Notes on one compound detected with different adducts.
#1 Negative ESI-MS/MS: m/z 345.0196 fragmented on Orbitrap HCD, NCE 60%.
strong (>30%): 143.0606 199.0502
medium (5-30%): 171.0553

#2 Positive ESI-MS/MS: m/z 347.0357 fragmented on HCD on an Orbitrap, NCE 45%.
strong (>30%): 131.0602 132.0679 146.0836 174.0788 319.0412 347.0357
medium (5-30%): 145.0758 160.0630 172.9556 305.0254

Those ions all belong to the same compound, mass 346.0269 from 345.0196 as [M-H]-, 346.0284 from 347.0357 as [M+H]+.
Question: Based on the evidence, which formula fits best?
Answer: C17H12Cl2N2O2
Question: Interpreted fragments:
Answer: from the [M-H]- precursor, 199.0502 C11H7N2O2-, 171.0553 C10H7N2O-, 143.0606 C9H7N2-
Question: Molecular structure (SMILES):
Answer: c1(C(=O)COc2nc3ccccc3nc2C)ccc(Cl)c(Cl)c1
Question: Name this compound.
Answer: 1-(3,4-dichlorophenyl)-2-[(3-methyl-2-quinoxalinyl)oxy]ethanone
